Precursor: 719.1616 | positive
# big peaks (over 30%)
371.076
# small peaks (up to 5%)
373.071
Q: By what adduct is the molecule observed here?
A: [2M+Na]+
Q: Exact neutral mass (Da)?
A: 348.0856
Q: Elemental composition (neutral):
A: C16H14F2N4OS
Q: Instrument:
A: Bruker timsTOF Pro 2
Q: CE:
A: stepped 20/40/60 eV
Q: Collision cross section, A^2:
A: 269.6
